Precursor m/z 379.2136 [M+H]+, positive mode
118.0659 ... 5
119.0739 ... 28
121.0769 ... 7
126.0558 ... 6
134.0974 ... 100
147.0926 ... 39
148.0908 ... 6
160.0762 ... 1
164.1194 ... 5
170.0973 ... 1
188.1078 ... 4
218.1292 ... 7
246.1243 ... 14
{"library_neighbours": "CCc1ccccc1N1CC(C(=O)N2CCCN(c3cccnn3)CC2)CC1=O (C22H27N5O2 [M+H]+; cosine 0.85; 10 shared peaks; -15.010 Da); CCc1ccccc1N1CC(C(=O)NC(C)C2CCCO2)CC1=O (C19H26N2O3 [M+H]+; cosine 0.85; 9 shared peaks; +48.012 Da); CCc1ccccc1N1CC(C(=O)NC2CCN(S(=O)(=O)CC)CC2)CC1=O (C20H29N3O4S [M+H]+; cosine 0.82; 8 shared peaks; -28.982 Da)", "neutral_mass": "378.2056", "formula": "C22H26N4O2", "rdbe": "12", "smiles": "CCc1ccccc1N1CC(C(=O)N2CCN(c3ccccn3)CC2)CC1=O", "instrument": "Bruker timsTOF Pro 2", "collision_energy": "40 eV", "ccs": "183.0"}
